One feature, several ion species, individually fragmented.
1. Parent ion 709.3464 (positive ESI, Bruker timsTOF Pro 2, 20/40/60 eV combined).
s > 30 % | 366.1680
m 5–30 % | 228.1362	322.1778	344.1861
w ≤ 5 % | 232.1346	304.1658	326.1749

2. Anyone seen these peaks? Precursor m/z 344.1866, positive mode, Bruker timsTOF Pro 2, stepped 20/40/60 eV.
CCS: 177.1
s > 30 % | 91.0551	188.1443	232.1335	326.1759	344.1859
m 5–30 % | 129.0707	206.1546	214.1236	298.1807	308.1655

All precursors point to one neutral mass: 343.1786 from 709.3464 as [2M+Na]+; 343.1793 from 344.1866 as [M+H]+.
{"formula": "C20H25NO4", "fragments": "from the [M+H]+ precursor, 326.1759 C20H24NO3+, 232.1335 C14H18NO2+, 214.1236 C14H16NO+, 188.1443 C13H18N+, 91.0551 C7H7+", "name": "1-[3-benzyl-3-(hydroxymethyl)piperidine-1-carbonyl]cyclopent-3-ene-1-carboxylic acid", "smiles": "O=C(O)C1(C(=O)N2CCCC(CO)(Cc3ccccc3)C2)CC=CC1"}
